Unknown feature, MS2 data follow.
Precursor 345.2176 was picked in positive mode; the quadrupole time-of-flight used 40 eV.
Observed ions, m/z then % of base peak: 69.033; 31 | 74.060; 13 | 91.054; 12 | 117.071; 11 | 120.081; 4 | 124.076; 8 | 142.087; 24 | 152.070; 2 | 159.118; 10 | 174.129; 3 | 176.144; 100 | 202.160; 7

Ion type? [M+H]+. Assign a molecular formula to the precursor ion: C20H29N2O3+. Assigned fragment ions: 176.144 C12H18N+; 159.118 C12H15+; 142.087 C7H12NO2+; 124.076 C7H10NO+; 117.071 C9H9+; 91.054 C7H7+; 74.060 C3H8NO+; 69.033 C4H5O+. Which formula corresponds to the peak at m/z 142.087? C7H12NO2+. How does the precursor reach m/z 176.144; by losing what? C8H11NO3. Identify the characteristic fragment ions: 91.054 = benzyl/tropylium. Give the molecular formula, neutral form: C20H28N2O3. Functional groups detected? amide; alcohol; benzene ring; pyrrolidine. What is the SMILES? CC(O)C(NC(=O)C1CC1)C(=O)N1CC(c2ccccc2)C(C)(C)C1.
